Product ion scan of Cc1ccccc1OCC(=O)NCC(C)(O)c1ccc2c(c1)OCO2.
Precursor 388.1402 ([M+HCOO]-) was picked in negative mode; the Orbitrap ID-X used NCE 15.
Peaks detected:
strong (>30%): 44.9976 342.1346 75.0081
